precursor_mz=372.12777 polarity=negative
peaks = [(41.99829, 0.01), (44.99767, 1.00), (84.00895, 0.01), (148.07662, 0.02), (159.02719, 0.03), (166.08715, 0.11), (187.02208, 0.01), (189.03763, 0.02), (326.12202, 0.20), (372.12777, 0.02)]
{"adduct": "[M+HCOO]-", "candidate_formulas": "C11H23ClFN5OS (-0.1 ppm), C13H20F3NO5 (+0.6 ppm), C19H21NO2S (+0.8 ppm), C16H22FNO3S (-2.7 ppm), C14H16F3N5O (-3.4 ppm); 20 CHNOPSFCl formulas within 5 ppm", "formula": "C19H21NO2S", "fragments": "326.12202 C19H20NO2S-, 166.08715 C9H12NO2-", "neutral_losses": "CH2O2 (formic acid from the adduct) to 326.12202", "smiles": "O=C(NCC(O)c1ccc(-c2cccs2)cc1)C1CC=CCC1", "instrument": "Orbitrap ID-X, MSn scans merged into one pseudo-MS2", "collision_energy": "stepped or merged NCE 15/20/40/60"}
